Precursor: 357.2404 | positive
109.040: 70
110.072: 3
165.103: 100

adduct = [M+H]+
neutral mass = 356.2325
candidate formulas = C21H31F3O (+1.2 ppm), C19H28N6O (+1.9 ppm), C15H33FN2O6 (+2.4 ppm), C24H30F2 (+4.4 ppm); 27 CHNOPSFCl formulas within 10 ppm
formula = C19H28N6O
fragments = 165.103 C9H13N2O+; 109.040 C5H5N2O+
rdbe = 9
smiles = CCC(C)n1nc(C(=O)N2CCC(N(C)c3cccnn3)CC2)cc1C
instrument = Bruker timsTOF Pro 2
collision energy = 40 eV
ccs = 182.5
